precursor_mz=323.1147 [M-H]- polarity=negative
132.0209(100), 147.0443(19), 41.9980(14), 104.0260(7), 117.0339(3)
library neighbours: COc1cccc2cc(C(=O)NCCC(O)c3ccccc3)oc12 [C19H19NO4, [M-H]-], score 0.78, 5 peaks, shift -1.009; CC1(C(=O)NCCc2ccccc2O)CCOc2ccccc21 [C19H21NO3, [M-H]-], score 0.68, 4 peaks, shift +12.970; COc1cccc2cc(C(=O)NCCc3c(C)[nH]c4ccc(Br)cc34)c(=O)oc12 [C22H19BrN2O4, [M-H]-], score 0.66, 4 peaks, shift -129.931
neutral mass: 324.1222
formula: C17H16N4O3
groups: amide; methoxy; benzene ring; furan
smiles: COc1cccc2cc(C(=O)NC3CN(c4cnccn4)C3)oc12
instrument: Orbitrap ID-X
collision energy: NCE 60
